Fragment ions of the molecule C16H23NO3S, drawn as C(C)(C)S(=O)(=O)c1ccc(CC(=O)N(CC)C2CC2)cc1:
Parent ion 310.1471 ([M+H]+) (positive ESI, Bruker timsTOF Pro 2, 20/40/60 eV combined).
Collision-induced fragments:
{"mz": [77.039,86.097,107.050,197.064,268.101,310.148], "intensity": [8.2,100.0,63.5,3.3,4.1,29.7], "ann": ["C6H5+","C5H12N+","C7H7O+","C10H13O2S+","C13H18NO3S+","C16H24NO3S+"]}
